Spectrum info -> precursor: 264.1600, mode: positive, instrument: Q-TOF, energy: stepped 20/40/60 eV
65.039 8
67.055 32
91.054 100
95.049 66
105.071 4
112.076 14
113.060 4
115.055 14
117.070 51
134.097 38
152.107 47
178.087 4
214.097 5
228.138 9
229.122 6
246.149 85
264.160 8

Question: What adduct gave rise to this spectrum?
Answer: [M+H]+
Question: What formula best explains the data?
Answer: C15H21NO3
Question: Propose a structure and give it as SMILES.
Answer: CC1(O)CC(C(=O)NC(CO)Cc2ccccc2)C1
